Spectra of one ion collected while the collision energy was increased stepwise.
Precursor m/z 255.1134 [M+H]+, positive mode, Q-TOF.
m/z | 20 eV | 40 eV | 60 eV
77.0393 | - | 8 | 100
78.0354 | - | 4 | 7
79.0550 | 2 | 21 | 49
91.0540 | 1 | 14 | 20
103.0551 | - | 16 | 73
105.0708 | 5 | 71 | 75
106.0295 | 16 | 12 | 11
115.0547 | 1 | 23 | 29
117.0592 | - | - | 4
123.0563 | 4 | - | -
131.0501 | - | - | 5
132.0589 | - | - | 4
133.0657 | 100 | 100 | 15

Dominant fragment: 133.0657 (C9H9O+) at low energy, 77.0393 (C6H5+) at high energy.
Q: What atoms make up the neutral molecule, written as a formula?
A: C15H14N2O2
Q: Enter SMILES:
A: N#Cc1ccc(CNC2c3ccccc3CC2O)o1
